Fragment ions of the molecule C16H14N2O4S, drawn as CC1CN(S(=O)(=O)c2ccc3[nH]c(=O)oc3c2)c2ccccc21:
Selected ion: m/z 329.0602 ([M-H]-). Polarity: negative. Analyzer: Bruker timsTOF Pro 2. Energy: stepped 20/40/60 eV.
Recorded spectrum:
Large (above 30% of base peak): 133.0170 [C7H3NO2-]	196.9790	329.0599 [C16H13N2O4S-]
Medium (5-30%): 149.0117
Small (below 5%): 90.0108
